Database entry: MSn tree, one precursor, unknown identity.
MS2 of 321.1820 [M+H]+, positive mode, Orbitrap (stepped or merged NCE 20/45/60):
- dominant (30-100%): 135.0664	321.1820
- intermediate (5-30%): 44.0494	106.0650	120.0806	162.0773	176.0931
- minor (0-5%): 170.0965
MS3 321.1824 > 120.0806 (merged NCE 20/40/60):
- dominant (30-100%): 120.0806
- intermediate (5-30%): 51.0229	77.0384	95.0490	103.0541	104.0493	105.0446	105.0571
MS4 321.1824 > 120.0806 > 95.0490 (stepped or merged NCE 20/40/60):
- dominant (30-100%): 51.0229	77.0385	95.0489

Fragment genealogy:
C18H21N6+ -(C10H11N5)-> C8H10N+
FORMULA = C18H20N6
SMILES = Cn1ncc2c(N3CC4CN(c5ccccc5)CC4C3)ncnc21
